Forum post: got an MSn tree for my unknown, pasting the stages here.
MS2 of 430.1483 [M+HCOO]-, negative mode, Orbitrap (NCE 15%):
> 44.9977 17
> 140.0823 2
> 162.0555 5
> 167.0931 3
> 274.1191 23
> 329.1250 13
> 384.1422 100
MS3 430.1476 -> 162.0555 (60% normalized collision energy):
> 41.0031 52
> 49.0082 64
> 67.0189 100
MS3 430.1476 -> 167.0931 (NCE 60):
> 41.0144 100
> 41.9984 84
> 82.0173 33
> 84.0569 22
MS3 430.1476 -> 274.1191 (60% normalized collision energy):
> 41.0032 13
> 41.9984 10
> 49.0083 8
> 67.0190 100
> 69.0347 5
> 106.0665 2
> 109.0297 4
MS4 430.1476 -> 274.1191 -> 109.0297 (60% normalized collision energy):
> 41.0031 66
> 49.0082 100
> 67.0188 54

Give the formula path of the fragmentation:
C18H20N7O6- -(C9H12N6O4)-> C9H8NO2-
C18H20N7O6- -(C4H4N4O3)-> C14H16N3O3- -(C8H11N3O)-> C6H5O2-
Molecular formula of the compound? C17H19N7O4. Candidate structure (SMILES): Cc1oc(-c2ccco2)nc1CC(=O)N1CCN(C(=O)Cn2cnnn2)CC1.
